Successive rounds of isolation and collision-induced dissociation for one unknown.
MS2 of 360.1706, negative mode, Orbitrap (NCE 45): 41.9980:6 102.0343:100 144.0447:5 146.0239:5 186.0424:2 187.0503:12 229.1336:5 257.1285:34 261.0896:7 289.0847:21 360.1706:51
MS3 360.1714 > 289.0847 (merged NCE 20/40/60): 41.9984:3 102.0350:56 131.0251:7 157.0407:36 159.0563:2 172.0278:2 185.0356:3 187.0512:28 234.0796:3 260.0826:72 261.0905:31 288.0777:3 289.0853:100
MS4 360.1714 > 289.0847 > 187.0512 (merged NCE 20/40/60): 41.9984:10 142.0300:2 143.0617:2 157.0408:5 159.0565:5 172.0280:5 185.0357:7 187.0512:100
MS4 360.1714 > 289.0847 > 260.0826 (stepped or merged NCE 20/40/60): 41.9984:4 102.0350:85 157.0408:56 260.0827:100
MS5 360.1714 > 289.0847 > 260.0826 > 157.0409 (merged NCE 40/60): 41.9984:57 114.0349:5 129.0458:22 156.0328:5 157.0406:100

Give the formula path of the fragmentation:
C22H22N3O2- -(C5H11)-> C17H11N3O2- -(C7H4N)-> C10H7N2O2-
C22H22N3O2- -(C5H11)-> C17H11N3O2- -(CHO)-> C16H10N3O- -(C7H5N)-> C9H5N2O-
{"adduct": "[M-H]-", "formula": "C22H23N3O2", "smiles": "CC(C)CCN1C(=O)CCc2cc(NC(=O)c3ccc(C#N)cc3)ccc21"}
